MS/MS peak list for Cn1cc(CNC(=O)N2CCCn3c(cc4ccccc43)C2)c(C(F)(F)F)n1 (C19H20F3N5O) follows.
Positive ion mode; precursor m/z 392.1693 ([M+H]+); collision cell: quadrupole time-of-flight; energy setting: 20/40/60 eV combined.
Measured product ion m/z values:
143.0735 47
144.0816 999
163.0486 555 C6H6F3N2+
170.0974 197
187.1244 175
197.1080 65
213.1031 327 C13H13N2O+
242.1297 304 C14H16N3O+
266.1098 45
306.1211 104
309.1509 68
332.1421 84
352.1586 75 C19H19FN5O+
375.1446 248 C19H18F3N4O+
392.1700 204 C19H21F3N5O+
